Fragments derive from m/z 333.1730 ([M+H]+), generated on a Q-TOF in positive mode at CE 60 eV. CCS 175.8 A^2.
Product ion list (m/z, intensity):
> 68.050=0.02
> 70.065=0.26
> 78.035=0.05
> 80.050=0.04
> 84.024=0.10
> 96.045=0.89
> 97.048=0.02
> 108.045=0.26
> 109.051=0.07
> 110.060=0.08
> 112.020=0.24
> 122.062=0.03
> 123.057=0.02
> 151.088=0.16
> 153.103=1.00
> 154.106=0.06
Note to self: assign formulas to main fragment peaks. 112.020 C5H3FNO+, 96.045 C5H6NO+, 70.065 C4H8N+. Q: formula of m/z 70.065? C4H8N+. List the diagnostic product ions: 70.065 = pyrrolinium (proline/pyrrolidine immonium). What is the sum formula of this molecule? C17H21FN4O2. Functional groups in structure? amide, tertiary amine, pyridine, pyrrolidine, aryl fluoride. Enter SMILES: CN(C)Cc1cc(OC2CCN(C(=O)c3cc(F)c[nH]3)C2)ccn1.
